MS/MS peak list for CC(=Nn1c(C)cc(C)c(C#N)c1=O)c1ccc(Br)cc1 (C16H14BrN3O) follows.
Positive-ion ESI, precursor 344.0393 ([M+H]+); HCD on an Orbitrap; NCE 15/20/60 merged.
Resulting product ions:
75.023 2 C6H3+
76.031 4 C6H4+
94.041 9
154.949 4 C6H4Br+
172.960 25
182.955 48
195.975 100 C8H7BrN+
344.039 8 C16H15BrN3O+
